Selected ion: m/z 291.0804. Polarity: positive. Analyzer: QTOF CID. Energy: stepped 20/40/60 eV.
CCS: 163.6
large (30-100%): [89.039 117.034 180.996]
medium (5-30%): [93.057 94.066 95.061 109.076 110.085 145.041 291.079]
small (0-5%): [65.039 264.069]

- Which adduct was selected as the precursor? [M+H]+
- Proposed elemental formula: C14H14N2O3S
- What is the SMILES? CC1(C)CC1(C#N)NS(=O)(=O)c1cccc2ccoc12
